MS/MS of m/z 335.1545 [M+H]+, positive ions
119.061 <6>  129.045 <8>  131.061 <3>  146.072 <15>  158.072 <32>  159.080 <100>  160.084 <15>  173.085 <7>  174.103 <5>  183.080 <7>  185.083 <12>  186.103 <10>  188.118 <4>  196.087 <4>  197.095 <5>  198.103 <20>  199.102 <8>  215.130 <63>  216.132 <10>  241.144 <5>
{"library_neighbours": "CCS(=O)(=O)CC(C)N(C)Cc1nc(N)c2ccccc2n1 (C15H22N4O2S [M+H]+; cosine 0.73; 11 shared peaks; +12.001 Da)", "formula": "C16H22N4O2S", "name": "2-{[cyclopropyl(1-methanesulfonylpropan-2-yl)amino]methyl}quinazolin-4-amine", "smiles": "c1ccc2nc(CN(C(C)CS(C)(=O)=O)C3CC3)nc(N)c2c1", "instrument": "Bruker timsTOF Pro 2", "collision_energy": "40 eV", "ccs": "173.7"}
